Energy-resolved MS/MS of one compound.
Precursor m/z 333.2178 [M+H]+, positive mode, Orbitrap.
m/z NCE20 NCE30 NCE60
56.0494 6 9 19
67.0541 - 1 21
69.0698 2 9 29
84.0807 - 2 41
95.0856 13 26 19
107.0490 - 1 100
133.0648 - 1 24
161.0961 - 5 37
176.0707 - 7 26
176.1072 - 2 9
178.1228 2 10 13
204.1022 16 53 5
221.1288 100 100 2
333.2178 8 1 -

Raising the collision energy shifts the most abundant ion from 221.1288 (C12H17N2O2+) to 107.0490 (C7H7O+).
{"fragments": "221.1288 C12H17N2O2+; 204.1022 C12H14NO2+; 178.1228 C11H16NO+; 176.0707 C10H10NO2+; 161.0961 C11H13O+; 133.0648 C9H9O+; 107.0490 C7H7O+; 95.0856 C7H11+", "formula": "C19H28N2O3", "smiles": "CC1(C)CC(NC(=O)N2CCC(c3ccc(O)cc3)CC2)CCO1"}
